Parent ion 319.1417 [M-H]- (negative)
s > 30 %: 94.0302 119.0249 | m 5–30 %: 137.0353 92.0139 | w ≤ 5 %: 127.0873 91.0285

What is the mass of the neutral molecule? 320.1485. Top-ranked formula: C15H20N4O4. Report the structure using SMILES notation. c1(O)ncccc1C(=O)NCCC(=O)N1CCN(C(C)=O)CC1. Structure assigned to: N-[3-(4-acetylpiperazin-1-yl)-3-oxopropyl]-2-hydroxypyridine-3-carboxamide. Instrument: Bruker timsTOF Pro 2. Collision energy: 60 eV. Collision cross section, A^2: 171.1.
